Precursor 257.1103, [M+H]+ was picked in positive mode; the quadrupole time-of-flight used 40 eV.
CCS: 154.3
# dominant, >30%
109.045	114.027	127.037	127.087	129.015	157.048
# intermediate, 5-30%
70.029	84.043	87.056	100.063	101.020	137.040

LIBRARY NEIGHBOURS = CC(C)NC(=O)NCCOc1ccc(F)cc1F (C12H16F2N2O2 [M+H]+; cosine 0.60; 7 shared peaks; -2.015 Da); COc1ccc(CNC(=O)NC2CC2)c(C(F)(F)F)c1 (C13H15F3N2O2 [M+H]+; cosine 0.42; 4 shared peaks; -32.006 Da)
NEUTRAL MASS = 256.1023
CANDIDATE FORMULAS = C12H14F2N2O2 (+2.7 ppm), C15H13FN2O (+7.2 ppm), C8H21N2O3PS (+7.7 ppm); 17 CHNOPSFCl formulas within 10 ppm
FORMULA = C12H14F2N2O2
RDBE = 6
GROUPS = urea; benzene ring; aryl fluoride
SMILES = N(CC=C)C(=O)NCCOc1ccc(F)cc1F
